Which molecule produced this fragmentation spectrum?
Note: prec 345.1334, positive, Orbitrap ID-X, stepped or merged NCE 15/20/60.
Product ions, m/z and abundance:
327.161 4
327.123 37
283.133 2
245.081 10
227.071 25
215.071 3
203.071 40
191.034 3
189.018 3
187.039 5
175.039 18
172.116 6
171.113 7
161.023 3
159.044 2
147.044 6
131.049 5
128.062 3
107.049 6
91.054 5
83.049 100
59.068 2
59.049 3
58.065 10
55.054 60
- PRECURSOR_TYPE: [M+H]+
- Neutral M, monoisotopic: 344.1260
- Any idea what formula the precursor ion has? C19H21O6+
- Major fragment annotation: 327.123 C19H19O5+; 245.081 C14H13O4+; 227.071 C14H11O3+; 203.071 C12H11O3+; 175.039 C10H7O3+; 107.049 C7H7O+; 83.049 C5H7O+; 55.054 C4H7+
- Assignment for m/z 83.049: C5H7O+
- Neutral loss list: H2O (water) to 327.123
- Which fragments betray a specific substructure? 91.054 = benzyl/tropylium
- Elemental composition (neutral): C19H20O6
- Sum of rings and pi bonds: 10
- Molecule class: Coumarins and derivatives / Pyranocoumarins
- Which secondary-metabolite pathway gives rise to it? Shikimates and Phenylpropanoids > Coumarins
- Key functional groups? ester, alcohol, benzene ring
- Structure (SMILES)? CC=C(C)C(=O)OC1c2c(ccc3ccc(=O)oc23)OC(C)(C)C1O
- What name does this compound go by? Qianhucoumarin A
- Source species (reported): Peucedanum japonicum
